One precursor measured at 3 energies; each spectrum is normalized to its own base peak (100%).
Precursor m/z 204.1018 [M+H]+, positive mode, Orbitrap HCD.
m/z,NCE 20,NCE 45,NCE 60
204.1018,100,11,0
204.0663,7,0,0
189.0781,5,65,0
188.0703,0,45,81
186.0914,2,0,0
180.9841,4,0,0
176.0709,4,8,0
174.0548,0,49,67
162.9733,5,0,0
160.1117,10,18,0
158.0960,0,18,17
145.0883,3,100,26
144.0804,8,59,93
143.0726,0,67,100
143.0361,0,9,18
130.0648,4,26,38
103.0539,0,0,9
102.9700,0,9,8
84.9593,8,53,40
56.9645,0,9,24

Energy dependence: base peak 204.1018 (C12H14NO2+) at low CE -> 143.0726 (C10H9N+) at high CE.
Predicted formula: C12H13NO2. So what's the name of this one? 2-(7-ethyl-1H-indol-3-yl)acetic acid. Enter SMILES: CCc1cccc2c(CC(=O)O)c[nH]c12.
